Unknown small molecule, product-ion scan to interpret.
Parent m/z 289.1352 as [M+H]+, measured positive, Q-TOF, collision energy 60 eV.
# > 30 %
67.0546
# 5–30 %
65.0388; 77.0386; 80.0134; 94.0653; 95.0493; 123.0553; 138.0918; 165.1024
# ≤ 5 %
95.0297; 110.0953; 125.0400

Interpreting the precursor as [M+H]+ gives M = 289.1352 - 1.0073, i.e. 288.1279 Da.
Formula: C16H17FN2O2, +1.8 ppm, RDBE 9 (one of 26 candidates at 10 ppm).
Product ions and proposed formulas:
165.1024 C9H13N2O+, loss of C7H5FO
138.0918 C8H12NO+, loss of C8H6FNO
123.0553 C6H7N2O+, loss of C10H11FO
95.0493 C6H7O+, loss of C10H11FN2O
94.0653 C6H8N+, loss of C10H10FNO2
80.0134 C4H2NO+, loss of C12H16FNO
77.0386 C6H5+, loss of C10H13FN2O2; phenyl
67.0546 C5H7+, loss of C11H11FN2O2
65.0388 C5H5+, loss of C11H13FN2O2
Substructures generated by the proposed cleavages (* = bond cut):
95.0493 *C(=O)C1(*)CCCC1
94.0653 *C1(C#N)CCCC1
67.0546 *C1(*)CCCC1
65.0388 *C1(*)CCCC1
Compound: 1-(9-fluoro-2,3,4,5-tetrahydro-1,4-benzoxazepine-4-carbonyl)cyclopentane-1-carbonitrile. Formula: C16H17FN2O2. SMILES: N#CC1(C(=O)N2CCOc3c(F)cccc3C2)CCCC1.
